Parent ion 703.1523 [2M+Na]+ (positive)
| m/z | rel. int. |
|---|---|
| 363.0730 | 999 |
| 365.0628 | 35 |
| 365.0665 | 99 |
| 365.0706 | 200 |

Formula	C15H17ClN2O5
Precursor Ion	C30H34Cl2N4NaO10+
Instrument	Bruker timsTOF Pro 2
Collision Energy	20 eV
Ccs	251.5
